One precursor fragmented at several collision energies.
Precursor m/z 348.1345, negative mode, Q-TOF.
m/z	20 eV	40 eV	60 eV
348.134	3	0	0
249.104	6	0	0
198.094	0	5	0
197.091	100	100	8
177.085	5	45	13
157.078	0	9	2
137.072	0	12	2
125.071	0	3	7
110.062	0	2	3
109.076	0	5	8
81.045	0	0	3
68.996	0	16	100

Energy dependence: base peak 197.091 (C7H12F3N2O-) at low CE -> 68.996 (CF3-) at high CE.
1. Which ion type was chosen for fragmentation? [M-H]-
2. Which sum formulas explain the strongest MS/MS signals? 197.091 C7H12F3N2O-, 177.085 C7H11F2N2O-, 137.072 C7H9N2O-, 68.996 CF3-
3. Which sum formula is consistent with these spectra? C15H19F4N3O2
4. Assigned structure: CCCC(NC(=O)NCc1ccc(F)cc1)C(=O)NCC(F)(F)F
